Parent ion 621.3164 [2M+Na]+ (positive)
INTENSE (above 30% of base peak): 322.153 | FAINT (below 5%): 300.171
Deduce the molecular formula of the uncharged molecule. C17H21N3O2. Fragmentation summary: 322.153 C17H21N3NaO2+. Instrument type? Bruker timsTOF Pro 2. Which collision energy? 20 eV. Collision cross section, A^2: 248.4.
